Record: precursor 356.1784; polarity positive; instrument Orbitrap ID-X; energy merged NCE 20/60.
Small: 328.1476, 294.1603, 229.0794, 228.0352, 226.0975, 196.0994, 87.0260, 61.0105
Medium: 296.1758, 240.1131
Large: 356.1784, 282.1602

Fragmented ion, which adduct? [M+H]+
What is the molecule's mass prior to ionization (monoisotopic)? 355.1718
Any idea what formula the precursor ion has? C20H26N3OS+
List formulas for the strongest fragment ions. 328.1476 C18H22N3OS+; 296.1758 C18H22N3O+; 282.1602 C17H20N3O+; 240.1131 C14H14N3O+; 226.0975 C13H12N3O+
Formula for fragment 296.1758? C18H22N3O+
From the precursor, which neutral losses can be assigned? C2H4 (ethylene) to 328.1476
What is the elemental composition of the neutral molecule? C20H25N3OS
How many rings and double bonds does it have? 10
Identify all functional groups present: amide, aniline nitrogen, thioether, benzene ring, pyridine
Any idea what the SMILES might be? CCC(C)NC(=O)c1ccc(-c2ccc(N3CCSCC3)nc2)cc1
Proper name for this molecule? N-(BUTAN-2-YL)-4-[6-(THIOMORPHOLIN-4-YL)PYRIDIN-3-YL]BENZAMIDE
